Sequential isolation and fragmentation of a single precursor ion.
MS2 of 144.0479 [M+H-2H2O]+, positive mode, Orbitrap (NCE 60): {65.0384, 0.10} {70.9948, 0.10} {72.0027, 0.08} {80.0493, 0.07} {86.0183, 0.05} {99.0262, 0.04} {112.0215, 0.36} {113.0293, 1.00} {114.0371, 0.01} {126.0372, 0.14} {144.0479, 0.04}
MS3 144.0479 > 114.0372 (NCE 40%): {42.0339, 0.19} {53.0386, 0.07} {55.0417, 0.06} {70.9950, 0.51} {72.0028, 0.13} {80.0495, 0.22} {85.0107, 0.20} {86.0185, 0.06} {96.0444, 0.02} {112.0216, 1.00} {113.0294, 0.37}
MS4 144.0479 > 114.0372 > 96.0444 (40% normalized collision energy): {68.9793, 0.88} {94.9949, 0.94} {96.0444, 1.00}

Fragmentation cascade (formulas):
C6H10NOS+ -(CH2O)-> C5H8NS+
Candidate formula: C6H13NO3S. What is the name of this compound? Fudosteine. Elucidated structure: NC(CSCCCO)C(=O)O.
